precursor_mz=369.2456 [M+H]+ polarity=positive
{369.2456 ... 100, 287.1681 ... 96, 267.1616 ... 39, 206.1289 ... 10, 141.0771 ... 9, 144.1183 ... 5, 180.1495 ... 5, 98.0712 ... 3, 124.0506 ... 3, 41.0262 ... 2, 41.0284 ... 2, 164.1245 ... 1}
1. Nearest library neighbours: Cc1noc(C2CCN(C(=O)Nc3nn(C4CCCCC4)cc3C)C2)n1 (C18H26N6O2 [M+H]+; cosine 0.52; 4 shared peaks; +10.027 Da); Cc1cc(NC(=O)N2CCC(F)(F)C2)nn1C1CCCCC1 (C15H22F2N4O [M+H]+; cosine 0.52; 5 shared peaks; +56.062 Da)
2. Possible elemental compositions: C21H36O3S (-0.5 ppm), C19H30F2N4O (-1.2 ppm), C14H36N6OS2 (-2.4 ppm), C12H27F3N10 (+3.0 ppm); 15 CHNOPSFCl formulas within 5 ppm
3. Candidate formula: C19H30F2N4O
4. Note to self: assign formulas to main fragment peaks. 287.1681 C13H21F2N4O+; 267.1616 C13H20FN4O+; 206.1289 C11H16N3O+; 180.1495 C10H18N3+; 144.1183 C8H15FN+; 141.0771 C5H9N4O+; 98.0712 C4H8N3+
5. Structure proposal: Cc1cn(C2CCCCC2)nc1NC(=O)NC(C)C1CCC(F)(F)CC1
6. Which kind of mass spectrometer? Orbitrap ID-X
7. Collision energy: 20% (normalized)
